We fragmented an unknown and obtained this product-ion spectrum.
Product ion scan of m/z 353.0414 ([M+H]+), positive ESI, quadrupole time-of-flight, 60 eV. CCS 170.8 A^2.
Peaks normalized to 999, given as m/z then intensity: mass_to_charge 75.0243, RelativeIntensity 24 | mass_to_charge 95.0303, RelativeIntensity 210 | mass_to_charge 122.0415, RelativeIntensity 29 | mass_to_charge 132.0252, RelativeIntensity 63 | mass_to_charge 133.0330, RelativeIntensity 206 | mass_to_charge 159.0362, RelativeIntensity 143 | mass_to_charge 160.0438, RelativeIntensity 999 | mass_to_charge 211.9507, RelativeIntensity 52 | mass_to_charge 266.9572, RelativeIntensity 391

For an [M+H]+ ion, the uncharged species has mass 353.0414 - 1.0073 = 352.0341 Da.
Elemental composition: C14H14BrFN4O, +1.8 ppm, RDBE 9.
Major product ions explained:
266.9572 C10H5BrFN2O+, loss of C4H10N2
160.0438 C9H5FN2+, loss of C5H10BrN2O
159.0362 C9H4FN2+, loss of C5H11BrN2O
95.0303 C6H4F+, loss of C8H11BrN4O
Note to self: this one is NC1CCN(C(=O)c2nn(-c3ccc(F)cc3)cc2Br)C1, C14H14BrFN4O.
